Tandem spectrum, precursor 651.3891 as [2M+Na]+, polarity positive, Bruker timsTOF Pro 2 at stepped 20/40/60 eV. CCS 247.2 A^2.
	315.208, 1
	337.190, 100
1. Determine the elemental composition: C19H26N2O2
2. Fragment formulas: 337.190 C19H26N2NaO2+
